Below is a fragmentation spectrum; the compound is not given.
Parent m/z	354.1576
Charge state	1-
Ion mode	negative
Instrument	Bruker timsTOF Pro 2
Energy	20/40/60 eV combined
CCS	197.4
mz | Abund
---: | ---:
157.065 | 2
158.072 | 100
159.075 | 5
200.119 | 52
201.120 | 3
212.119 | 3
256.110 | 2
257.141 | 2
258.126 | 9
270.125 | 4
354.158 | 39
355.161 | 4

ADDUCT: [M-H]-
FORMULA: C18H21N5O3
SMILES: C(=O)(COCc1nc(C)no1)Nc1cc(-c2ccccc2)nn1C(C)C
NAME: 2-[(3-methyl-1,2,4-oxadiazol-5-yl)methoxy]-N-[3-phenyl-1-(propan-2-yl)-1H-pyrazol-5-yl]acetamide
